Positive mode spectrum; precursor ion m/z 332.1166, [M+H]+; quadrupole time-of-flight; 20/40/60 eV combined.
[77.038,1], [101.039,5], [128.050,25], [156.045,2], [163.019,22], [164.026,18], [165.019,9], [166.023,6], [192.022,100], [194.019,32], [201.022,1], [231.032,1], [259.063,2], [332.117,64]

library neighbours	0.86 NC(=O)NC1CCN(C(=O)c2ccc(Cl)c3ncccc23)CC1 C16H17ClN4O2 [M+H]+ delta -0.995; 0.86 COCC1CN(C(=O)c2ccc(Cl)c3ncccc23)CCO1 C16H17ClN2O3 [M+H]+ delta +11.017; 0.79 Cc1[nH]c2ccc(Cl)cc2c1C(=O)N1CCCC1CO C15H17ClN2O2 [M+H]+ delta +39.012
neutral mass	331.1088
candidate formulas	C17H18ClN3O2 (+1.7 ppm), C15H23ClNO3P (-3.3 ppm), C9H22ClN5O4S (+3.7 ppm), C11H25NO6S2 (-9.1 ppm), C14H19ClF5N (-10.0 ppm); 60 CHNOPSFCl formulas within 10 ppm
formula	C17H18ClN3O2
rdbe	10
smiles	CN(C)C(=O)C1CCCN1C(=O)c1ccc(Cl)c2ncccc12
name	1-(8-chloroquinoline-5-carbonyl)-N,N-dimethylpyrrolidine-2-carboxamide
